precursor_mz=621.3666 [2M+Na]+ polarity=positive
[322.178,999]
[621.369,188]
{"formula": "C19H25NO2", "fragments": "322.178 C19H25NNaO2+", "instrument": "Bruker timsTOF Pro 2", "collision_energy": "20 eV", "ccs": "250.0"}
